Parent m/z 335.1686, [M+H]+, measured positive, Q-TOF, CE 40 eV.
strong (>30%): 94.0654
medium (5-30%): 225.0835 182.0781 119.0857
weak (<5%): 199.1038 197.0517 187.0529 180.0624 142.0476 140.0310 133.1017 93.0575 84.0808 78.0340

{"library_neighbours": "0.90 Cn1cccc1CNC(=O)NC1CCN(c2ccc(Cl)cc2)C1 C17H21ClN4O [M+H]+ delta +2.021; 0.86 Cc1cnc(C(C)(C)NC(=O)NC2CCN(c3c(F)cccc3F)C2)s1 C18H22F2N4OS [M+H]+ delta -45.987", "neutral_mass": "334.1605", "formula": "C17H20F2N4O", "groups": "aniline nitrogen, urea, benzene ring, pyrrolidine, aryl fluoride", "smiles": "Cn1ccc(CNC(=O)NC2CCN(c3ccc(F)cc3F)C2)c1"}
